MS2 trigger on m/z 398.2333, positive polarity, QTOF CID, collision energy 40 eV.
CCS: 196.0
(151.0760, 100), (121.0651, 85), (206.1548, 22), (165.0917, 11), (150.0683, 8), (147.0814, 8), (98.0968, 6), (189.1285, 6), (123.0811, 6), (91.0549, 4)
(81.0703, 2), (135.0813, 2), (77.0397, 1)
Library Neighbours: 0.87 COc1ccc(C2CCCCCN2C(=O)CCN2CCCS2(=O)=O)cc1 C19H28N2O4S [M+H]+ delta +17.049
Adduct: [M+H]+
Formula: C24H31NO4
Rdbe: 10
Groups: amide, methoxy, benzene ring
Smiles: C1CCCN(C(=O)CCc2cc(OC)ccc2OC)C(c2ccc(OC)cc2)C1
